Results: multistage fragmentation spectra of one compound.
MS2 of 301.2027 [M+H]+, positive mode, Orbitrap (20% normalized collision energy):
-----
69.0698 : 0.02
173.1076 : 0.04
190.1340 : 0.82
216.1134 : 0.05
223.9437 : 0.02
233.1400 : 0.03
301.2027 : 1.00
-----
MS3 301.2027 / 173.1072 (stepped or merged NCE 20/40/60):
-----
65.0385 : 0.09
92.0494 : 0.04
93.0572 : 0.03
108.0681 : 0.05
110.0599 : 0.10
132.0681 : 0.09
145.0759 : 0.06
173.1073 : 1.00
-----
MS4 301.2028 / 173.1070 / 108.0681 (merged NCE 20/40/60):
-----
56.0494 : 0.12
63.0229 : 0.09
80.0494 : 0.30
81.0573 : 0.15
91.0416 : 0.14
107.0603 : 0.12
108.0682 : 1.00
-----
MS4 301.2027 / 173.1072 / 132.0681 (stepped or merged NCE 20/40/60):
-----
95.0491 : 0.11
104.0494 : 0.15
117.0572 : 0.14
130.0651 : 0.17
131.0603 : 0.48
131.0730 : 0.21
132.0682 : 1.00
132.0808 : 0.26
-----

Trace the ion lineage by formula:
C17H25N4O+, minus C6H12N2O gives C11H13N2+, minus C5H5 gives C6H8N2+
C17H25N4O+, minus C6H12N2O gives C11H13N2+, minus C3H5 gives C8H8N2+
- Chemical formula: C17H24N4O
- Inferred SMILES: CC(NC(=O)N1Cc2cccnc2N2CCCC2C1)C1CC1
